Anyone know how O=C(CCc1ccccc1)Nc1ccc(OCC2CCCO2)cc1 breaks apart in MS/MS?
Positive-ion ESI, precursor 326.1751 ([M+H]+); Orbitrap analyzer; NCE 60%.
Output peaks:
ion 41.038: 11
ion 43.018: 68
ion 55.054: 9
ion 57.033: 8
ion 57.070: 33
ion 65.038: 6
ion 67.054: 66
ion 85.064: 22
ion 91.054: 36
ion 93.057: 4
ion 94.065: 11
ion 105.069: 100
ion 106.065: 8
ion 108.044: 12
ion 109.052: 5
ion 110.060: 31
ion 120.080: 9
ion 122.060: 5
ion 134.060: 3
ion 148.075: 5
